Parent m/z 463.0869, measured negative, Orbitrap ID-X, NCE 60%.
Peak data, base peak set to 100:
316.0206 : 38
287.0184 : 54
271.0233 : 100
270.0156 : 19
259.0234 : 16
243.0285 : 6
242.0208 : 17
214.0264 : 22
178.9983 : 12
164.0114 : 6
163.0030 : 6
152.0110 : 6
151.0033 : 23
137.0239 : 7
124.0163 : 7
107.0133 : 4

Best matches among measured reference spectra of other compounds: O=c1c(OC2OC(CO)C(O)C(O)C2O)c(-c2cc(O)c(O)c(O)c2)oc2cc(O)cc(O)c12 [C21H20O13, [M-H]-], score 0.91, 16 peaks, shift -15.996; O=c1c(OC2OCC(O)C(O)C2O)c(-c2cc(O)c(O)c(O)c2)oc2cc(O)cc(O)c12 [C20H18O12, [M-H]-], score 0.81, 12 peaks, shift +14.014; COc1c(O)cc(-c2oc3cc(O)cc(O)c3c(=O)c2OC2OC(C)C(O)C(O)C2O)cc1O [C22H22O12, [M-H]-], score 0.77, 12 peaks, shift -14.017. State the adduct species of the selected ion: [M-H]-. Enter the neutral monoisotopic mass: 464.0955. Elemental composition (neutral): C21H20O12. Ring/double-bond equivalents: 12. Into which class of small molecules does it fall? Flavonoid glycosides. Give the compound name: Myricitrin. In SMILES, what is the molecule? CC1OC(Oc2c(-c3cc(O)c(O)c(O)c3)oc3cc(O)cc(O)c3c2=O)C(O)C(O)C1O.
